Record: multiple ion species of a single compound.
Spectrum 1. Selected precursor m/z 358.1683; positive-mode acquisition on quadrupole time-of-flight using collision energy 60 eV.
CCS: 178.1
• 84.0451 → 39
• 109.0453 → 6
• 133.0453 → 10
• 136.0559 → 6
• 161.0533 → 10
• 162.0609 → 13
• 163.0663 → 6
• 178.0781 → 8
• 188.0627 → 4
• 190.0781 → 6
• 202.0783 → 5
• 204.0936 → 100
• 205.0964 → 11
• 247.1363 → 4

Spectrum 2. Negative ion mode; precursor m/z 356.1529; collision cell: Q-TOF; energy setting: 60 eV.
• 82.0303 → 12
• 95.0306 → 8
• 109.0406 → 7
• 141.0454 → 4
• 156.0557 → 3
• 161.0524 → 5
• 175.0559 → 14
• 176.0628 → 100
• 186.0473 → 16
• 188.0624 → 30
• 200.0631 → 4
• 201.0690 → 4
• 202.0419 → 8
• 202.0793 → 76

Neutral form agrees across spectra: 357.1610 from 358.1683 as [M+H]+, 357.1602 from 356.1529 as [M-H]-.
{"formula": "C18H20FN5O2", "fragments": "from the [M+H]+ precursor, 204.0936 C11H11FN3+; 178.0781 C9H9FN3+; 162.0609 C9H7FN2+; 161.0533 C9H6FN2+; 84.0451 C4H6NO+", "smiles": "C1CN(C(=O)C2CCC(=O)N2)CCN1c1cc(-c2ccccc2F)n[nH]1", "name": "(5R)-5-{4-[3-(2-fluorophenyl)-1H-pyrazol-5-yl]piperazine-1-carbonyl}pyrrolidin-2-one"}
